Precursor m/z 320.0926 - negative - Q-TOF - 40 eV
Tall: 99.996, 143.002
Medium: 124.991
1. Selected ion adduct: [M-H]-
2. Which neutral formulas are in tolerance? C14H16ClN5O2 (+1.9 ppm), C20H16FNS (+3.5 ppm), C20H11N5 (-4.9 ppm), C9H16ClF4N5O (+6.0 ppm), C9H14ClF2N9 (-9.3 ppm); 61 CHNOPSFCl formulas within 10 ppm
3. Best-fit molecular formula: C14H16ClN5O2
4. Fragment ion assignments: 143.002 C5H4ClN2O-; 124.991 C5H2ClN2-; 99.996 C4H3ClN-
5. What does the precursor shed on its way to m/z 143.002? C9H11N3O
6. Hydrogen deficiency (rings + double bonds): 9
7. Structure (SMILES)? CN1C(=O)CC(NC(=O)c2cc(Cl)c[nH]2)C1c1ccnn1C
